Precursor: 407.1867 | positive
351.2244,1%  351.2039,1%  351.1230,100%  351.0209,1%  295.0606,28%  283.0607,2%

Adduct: [M+H]+
Candidate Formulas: C26H30S2 (+1.3 ppm), C25H26O5 (+3.4 ppm), C17H27F5O5 (+3.8 ppm), C13H27ClN10OS (+3.9 ppm), C13H26F4N6O2S (+5.0 ppm); 66 CHNOPSFCl formulas within 5 ppm
Formula: C25H26O5
Neutral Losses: C4H8 (butene) to 351.1230
Class: Phenylpropanoids and polyketides > Isoflavonoids > Isoflav-2-enes
Np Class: Shikimates and Phenylpropanoids > Isoflavonoids > Isoflavones
Name: isolupalbigenin
Smiles: CC(C)=CCc1cc(-c2coc3c(CC=C(C)C)c(O)cc(O)c3c2=O)ccc1O
Main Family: Fabaceae
Instrument: Orbitrap ID-X
Collision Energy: NCE 30%
